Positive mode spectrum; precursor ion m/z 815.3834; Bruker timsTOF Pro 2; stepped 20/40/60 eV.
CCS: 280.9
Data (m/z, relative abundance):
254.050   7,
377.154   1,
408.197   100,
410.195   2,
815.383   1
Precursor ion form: [2M+H]+
What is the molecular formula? C20H29N3O4S
